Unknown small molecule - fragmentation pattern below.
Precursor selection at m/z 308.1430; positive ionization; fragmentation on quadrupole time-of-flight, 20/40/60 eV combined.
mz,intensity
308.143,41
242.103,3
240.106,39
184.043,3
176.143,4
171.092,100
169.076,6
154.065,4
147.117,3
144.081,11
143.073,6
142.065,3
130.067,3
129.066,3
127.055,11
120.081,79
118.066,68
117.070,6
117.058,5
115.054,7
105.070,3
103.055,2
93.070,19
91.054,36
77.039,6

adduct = [M+H]+
formula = C15H21N3O2S
smiles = C(c1ccccc1CNS(=O)(=O)CCCC)n1cccn1
